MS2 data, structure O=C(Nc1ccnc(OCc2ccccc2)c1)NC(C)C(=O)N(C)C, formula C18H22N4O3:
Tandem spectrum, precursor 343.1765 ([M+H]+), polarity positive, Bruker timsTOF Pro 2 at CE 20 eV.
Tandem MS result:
91.055 999
117.103 724
201.103 24
227.082 886
298.120 37
